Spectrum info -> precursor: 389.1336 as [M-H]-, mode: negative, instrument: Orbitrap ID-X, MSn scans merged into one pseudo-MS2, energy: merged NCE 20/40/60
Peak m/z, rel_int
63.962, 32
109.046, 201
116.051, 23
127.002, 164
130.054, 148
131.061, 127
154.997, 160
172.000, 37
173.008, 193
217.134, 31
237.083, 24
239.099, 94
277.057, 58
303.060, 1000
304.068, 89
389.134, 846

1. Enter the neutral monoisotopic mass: 390.1413
2. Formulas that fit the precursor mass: C15H24ClFN6OS (+1.0 ppm), C20H23FN2O3S (-1.2 ppm), C22H24ClFO3 (+2.8 ppm), C28H19FO (-2.9 ppm); 66 CHNOPSFCl formulas within 5 ppm
3. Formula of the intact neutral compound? C20H23FN2O3S
4. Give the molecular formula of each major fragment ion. 173.008 C7H6FO2S-; 127.002 C6H4FS-; 109.046 C7H6F-
5. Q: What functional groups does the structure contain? amide; aniline nitrogen; sulfonamide; benzene ring; aryl fluoride
6. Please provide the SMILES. Cc1cc(F)ccc1S(=O)(=O)Nc1ccc2c(c1)N(C(=O)C(C)(C)C)CC2
